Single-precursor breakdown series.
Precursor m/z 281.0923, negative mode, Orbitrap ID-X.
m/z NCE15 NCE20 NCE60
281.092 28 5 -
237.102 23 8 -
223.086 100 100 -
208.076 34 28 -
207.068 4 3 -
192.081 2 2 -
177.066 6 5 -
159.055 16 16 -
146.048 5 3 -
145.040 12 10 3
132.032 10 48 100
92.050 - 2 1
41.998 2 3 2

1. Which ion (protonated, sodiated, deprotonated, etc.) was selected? [M-H]-
2. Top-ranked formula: C16H14N2O3
3. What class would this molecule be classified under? Organoheterocyclic compounds > Benzopyrazoles > Indazoles
4. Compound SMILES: O=C(O)COc1nn(Cc2ccccc2)c2ccccc12
5. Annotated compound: bendazac
